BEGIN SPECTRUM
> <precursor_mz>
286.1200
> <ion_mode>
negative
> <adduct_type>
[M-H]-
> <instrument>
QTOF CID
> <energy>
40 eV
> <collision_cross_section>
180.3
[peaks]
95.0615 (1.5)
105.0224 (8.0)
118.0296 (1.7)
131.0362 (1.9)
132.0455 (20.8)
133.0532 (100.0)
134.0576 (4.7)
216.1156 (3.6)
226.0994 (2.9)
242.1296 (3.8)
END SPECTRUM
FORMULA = C15H17N3O3
SMILES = Cc1cc(CN2CCOc3c(C(=O)O)cccc32)n(C)n1
